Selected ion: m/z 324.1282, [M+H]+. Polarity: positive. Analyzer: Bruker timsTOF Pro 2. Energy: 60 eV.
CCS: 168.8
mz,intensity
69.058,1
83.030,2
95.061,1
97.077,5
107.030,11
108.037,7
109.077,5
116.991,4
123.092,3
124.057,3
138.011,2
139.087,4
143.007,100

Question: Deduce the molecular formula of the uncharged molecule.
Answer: C16H19ClFN3O
Question: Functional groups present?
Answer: tertiary amine, benzene ring, morpholine, pyrazole, aryl fluoride, aryl chloride
Question: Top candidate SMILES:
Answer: Cc1n[nH]c(C)c1C1COCCN1Cc1cc(F)ccc1Cl
